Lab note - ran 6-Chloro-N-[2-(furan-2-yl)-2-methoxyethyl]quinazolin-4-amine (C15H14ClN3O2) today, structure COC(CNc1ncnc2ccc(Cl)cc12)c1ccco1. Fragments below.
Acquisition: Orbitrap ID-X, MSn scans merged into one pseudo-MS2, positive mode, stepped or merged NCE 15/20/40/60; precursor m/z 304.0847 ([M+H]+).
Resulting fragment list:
intense (over 30%)	272.059 [C14H11ClN3O+]
moderate (5 to 30%)	65.038 [C5H5+]; 80.049 [C5H6N+]; 164.013; 165.021 [C8H6ClN2+]; 182.084; 217.053; 242.048 [C13H9ClN3+]; 243.056; 244.064 [C13H11ClN3+]; 255.032 [C14H8ClN2O+]; 304.084 [C15H15ClN3O2+]
faint (up to 5%)	82.065 [C5H8N+]; 206.011; 210.079 [C10H13ClN3+]; 245.048
